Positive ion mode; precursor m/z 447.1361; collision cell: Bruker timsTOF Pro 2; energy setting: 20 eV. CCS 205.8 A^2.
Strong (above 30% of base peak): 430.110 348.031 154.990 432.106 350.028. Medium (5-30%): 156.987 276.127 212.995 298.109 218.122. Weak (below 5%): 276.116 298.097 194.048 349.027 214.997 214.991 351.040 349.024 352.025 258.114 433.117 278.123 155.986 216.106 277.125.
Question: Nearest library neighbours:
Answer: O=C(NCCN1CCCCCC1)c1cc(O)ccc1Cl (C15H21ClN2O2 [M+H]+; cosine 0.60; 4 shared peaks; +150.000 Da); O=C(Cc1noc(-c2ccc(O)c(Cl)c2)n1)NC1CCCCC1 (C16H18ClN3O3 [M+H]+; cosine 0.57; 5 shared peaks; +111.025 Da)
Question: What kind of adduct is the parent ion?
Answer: [M+NH4]+
Question: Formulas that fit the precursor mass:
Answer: C19H24ClNO6S (+2.3 ppm), C17H18ClF6N3O (-4.6 ppm), C25H17ClFN3O (-5.0 ppm); 244 CHNOPSFCl formulas within 10 ppm
Question: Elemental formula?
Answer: C19H24ClNO6S
Question: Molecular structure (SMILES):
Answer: O=C(OCC(=O)N(C1CCCCC1)C1CCS(=O)(=O)C1)c1cc(Cl)ccc1O
